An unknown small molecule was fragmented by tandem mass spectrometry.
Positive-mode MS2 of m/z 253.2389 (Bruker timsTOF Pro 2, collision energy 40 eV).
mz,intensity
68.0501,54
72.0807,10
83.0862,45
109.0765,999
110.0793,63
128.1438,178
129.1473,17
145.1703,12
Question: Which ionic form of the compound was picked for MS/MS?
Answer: [M+H]+
Question: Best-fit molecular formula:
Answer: C14H28N4
Question: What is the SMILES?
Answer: Cc1n[nH]c(C)c1CNCC(CC(C)C)N(C)C
